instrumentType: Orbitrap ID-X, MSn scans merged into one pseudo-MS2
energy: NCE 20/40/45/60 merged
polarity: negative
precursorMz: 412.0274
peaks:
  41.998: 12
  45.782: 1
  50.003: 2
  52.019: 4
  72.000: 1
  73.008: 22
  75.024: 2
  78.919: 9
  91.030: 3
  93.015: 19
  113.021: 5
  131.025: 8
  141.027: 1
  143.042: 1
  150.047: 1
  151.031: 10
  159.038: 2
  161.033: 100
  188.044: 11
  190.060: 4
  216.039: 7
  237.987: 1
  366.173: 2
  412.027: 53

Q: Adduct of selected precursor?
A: [M-H]-
Q: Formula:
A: C17H15BrF3N3O
Q: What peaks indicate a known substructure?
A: 78.919 = bromide, 41.998 = cyanate
Q: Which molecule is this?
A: 5-[1-(4-bromophenyl)cyclopropanecarbonyl]-3-(trifluoromethyl)-1H,4H,5H,6H,7H-pyrazolo[4,3-c]pyridine
Q: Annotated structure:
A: O=C(N1CCc2[nH]nc(C(F)(F)F)c2C1)C1(c2ccc(Br)cc2)CC1
